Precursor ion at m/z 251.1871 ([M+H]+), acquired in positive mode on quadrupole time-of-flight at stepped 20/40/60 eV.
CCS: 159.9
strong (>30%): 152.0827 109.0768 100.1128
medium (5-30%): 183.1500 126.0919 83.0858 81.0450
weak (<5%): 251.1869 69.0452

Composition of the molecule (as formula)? C13H22N4O
Connectivity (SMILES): CC1CCN(C(=O)NCCCn2cccn2)CC1
